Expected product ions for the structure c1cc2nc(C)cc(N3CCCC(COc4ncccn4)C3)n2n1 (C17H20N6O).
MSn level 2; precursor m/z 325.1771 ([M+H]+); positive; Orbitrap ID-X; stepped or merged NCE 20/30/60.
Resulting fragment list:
| m/z | rel. int. |
|---|---|
| 79.054 | 56 |
| 80.049 | 39 |
| 81.070 | 65 |
| 97.039 | 32 |
| 108.055 | 31 |
| 120.055 | 38 |
| 149.082 | 31 |
| 161.082 | 240 |
| 175.098 | 278 |
| 187.098 | 34 |
| 201.113 | 65 |
| 227.129 | 105 |
| 229.145 | 999 |
| 325.177 | 616 |
